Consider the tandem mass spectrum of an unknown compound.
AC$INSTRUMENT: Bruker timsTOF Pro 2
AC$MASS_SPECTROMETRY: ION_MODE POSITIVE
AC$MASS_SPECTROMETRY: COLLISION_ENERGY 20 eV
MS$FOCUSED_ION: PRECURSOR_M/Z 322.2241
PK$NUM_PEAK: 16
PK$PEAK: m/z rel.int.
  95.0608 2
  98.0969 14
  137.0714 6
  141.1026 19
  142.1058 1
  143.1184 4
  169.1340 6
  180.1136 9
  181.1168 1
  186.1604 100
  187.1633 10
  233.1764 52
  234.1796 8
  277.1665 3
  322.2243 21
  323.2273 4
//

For [M+H]+ the neutral molecule weighs 322.2241 - 1.0073 = 321.2168.
Filtering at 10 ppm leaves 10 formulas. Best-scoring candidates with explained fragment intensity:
C16H27N5O2 +1.1 ppm, 89%
C11H28ClN9 +3.7 ppm, 67%
C14H32N3O3P -4.1 ppm, 86%
C15H32ClN3O2 -4.6 ppm, 72%
C15H31NO6 +5.2 ppm, 70%
C16H27N5O2 is favoured by the fragmentation data (+1.1 ppm; RDBE 6).
Peak-by-peak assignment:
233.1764 C13H21N4+, loss of C3H7NO2
186.1604 C9H20N3O+, loss of C7H8N2O
180.1136 C9H14N3O+, loss of C7H14N2O
169.1340 C9H17N2O+, loss of C7H11N3O
141.1026 C7H13N2O+, loss of C9H15N3O
137.0714 C7H9N2O+, loss of C9H19N3O
98.0969 C6H12N+, loss of C10H16N4O2
Annotated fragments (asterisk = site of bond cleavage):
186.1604 *N1CCN(C(=O)N(C)C)CC1(C)C
180.1136 *CCN(*)C(=O)CCc1cnn(C)c1
137.0714 *C(=O)CCc1cnn(C)c1
ID: CN(C)C(=O)N1CCN(C(=O)CCc2cnn(C)c2)C(C)(C)C1  FORMULA: C16H27N5O2
